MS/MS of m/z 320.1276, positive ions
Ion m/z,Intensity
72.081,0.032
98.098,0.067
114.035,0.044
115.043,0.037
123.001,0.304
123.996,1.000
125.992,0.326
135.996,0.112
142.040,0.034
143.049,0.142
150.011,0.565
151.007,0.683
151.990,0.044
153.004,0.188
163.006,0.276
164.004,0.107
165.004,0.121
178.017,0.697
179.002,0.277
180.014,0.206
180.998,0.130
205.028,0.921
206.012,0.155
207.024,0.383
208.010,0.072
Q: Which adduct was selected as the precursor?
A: [M+H]+
Q: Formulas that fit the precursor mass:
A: C10H15F2N7O3 (-0.4 ppm), C15H18ClN5O (+1.1 ppm), C13H22FN3OS2 (+4.7 ppm), C16H13N7O (+6.8 ppm), C8H14F5N7O (+7.3 ppm); 51 CHNOPSFCl formulas within 10 ppm
Q: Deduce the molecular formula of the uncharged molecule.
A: C15H18ClN5O
Q: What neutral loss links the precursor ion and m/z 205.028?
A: C6H13NO
Q: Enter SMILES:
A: O=C(NCCN1CCCC1)c1cc(Cl)ccc1-n1cncn1
Q: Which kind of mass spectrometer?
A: Bruker timsTOF Pro 2
Q: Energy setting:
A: 60 eV
Q: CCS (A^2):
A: 173.5
